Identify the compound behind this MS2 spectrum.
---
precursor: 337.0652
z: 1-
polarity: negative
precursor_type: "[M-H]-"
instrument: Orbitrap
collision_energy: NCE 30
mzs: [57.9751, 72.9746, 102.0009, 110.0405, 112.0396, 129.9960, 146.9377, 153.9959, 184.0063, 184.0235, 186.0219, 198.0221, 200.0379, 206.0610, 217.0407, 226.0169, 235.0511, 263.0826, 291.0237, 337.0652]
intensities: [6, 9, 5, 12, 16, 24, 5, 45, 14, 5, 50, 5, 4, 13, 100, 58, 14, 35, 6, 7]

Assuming [M-H]-, what neutral mass results? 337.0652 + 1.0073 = 338.0725 Da.
Mass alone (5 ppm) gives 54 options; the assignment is C15H15FN2O4S, error -3.5 ppm, RDBE 9.
Which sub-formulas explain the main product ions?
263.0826 C13H12FN2O3-, loss of C2H2OS
226.0169 C9H8NO4S-, loss of C6H6FN
186.0219 C7H8NO3S-, loss of C8H6FNO
184.0063 C7H6NO3S-, loss of C8H8FNO
153.9959 C6H4NO2S-, loss of C9H10FNO2
129.9960 C4H4NO2S-, loss of C11H10FNO2
112.0396 C5H6NO2-, loss of C10H8FNO2S
110.0405 C6H5FN-, loss of C9H9NO4S
72.9746 C2HOS-, loss of C13H13FN2O3
Bond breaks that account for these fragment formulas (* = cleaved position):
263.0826 *C(=CC(=O)OCC)N(*)CC(=O)Nc1cccc(F)c1
226.0169 *C(=O)CN1C(=O)CSC1=CC(=O)OCC
186.0219 *N1C(=O)CSC1=CC(=O)OCC
184.0063 *N1C(=O)CSC1=CC(=O)OCC
Pretty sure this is CCOC(=O)C=C1SCC(=O)N1CC(=O)Nc1cccc(F)c1 - formula checks out as C15H15FN2O4S.
